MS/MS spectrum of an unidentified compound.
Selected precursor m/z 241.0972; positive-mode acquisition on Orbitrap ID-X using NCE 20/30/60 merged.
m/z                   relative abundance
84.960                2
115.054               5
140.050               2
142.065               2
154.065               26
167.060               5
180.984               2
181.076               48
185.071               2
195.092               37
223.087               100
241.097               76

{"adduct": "[M+H]+", "formula": "C14H12N2O2", "class": "Alkaloids and derivatives / Harmala alkaloids", "name": "3-(9H-pyrido(3,4-b)indol-1-yl)propanoic acid", "smiles": "O=C(O)CCc1nccc2c1[nH]c1ccccc12"}
